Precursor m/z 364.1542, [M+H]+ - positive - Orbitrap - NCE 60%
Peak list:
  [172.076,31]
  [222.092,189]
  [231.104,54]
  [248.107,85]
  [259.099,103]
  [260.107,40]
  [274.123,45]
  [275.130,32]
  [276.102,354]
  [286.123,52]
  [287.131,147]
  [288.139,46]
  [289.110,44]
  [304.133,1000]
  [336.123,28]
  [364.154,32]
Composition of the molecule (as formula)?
C22H21NO4
Which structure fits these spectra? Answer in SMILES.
COC(=O)C(O)c1c(C)nc2ccccc2c1-c1ccc2c(c1)CCCO2
